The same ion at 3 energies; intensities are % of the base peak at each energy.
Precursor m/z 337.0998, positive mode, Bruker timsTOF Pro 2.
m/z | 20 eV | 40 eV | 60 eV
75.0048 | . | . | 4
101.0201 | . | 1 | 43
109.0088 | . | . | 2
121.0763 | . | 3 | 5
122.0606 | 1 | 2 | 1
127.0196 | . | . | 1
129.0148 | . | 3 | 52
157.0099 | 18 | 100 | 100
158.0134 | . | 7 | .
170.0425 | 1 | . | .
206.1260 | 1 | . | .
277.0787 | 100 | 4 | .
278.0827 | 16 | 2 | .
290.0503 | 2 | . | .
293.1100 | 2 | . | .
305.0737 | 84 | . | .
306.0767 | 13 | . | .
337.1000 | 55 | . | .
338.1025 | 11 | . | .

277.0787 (C14H11F2N2O2+) rules the low-energy spectrum, and 157.0099 (C7H3F2O2+) rules the high-energy one.
Adduct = [M+H]+
Formula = C16H14F2N2O4
Smiles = COC(=O)N(C)c1ccc(NC(=O)c2c(F)ccc(O)c2F)cc1
